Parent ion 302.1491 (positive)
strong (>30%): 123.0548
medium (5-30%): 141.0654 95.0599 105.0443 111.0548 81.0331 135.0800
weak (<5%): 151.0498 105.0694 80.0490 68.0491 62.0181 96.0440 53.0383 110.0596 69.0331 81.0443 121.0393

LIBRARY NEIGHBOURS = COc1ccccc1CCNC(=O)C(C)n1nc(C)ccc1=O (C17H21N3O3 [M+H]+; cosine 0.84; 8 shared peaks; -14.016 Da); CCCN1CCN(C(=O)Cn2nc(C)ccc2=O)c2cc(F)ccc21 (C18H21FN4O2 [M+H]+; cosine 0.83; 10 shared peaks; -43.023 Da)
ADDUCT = [M+H]+
NEUTRAL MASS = 301.1426
FORMULA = C16H19N3O3
GROUPS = amide; methoxy; benzene ring
SMILES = COc1ccc(CCNC(=O)Cn2nc(C)ccc2=O)cc1
INSTRUMENT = Orbitrap ID-X
COLLISION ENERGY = NCE 60%
